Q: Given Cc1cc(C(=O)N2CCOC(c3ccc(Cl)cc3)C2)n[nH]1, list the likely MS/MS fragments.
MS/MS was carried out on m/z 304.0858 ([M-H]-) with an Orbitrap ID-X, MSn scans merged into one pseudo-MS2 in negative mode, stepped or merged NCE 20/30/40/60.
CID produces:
strong (>30%): 40.0191 81.0456 125.0351 153.0110
medium (5-30%): 41.0031 41.9981 65.0144 66.0346 106.0411 150.0669 304.0852
weak (<5%): 120.0567
